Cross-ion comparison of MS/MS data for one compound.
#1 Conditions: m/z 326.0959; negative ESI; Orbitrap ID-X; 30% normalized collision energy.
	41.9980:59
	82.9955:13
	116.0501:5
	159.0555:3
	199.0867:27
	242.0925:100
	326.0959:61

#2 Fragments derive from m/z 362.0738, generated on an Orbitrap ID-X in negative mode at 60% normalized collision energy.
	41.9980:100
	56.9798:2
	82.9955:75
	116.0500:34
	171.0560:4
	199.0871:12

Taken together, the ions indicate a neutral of 327.1032 from 326.0959 as [M-H]-; 327.1044 from 362.0738 as [M+Cl]-.
Identify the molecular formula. C17H17N3O2S. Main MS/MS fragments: from the [M+Cl]- precursor, 199.0871 C12H11N2O-; 171.0560 C10H7N2O-; 116.0500 C8H6N-; 82.9955 C4H3S-; 41.9980 CNO-. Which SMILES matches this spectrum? C(CCNC(=O)c1cc2ccccc2[nH]1)NC(=O)c1cccs1. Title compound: N-{3-[(thiophen-2-ylcarbonyl)amino]propyl}-1H-indole-2-carboxamide.
